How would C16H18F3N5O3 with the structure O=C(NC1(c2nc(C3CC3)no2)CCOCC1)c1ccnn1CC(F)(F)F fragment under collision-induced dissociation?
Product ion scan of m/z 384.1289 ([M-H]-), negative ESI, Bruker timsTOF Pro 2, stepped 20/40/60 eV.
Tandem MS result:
344.117 <100>(C16H15FN5O3-) 152.027 <59>(C6H3FN3O-) 261.079 <51> 124.007 <50> 364.122 <28>(C16H16F2N5O3-) 151.018 <25> 384.128 <18>(C16H17F3N5O3-) 253.109 <17> 250.109 <17> 223.098 <16> 222.091 <13> 132.020 <12>
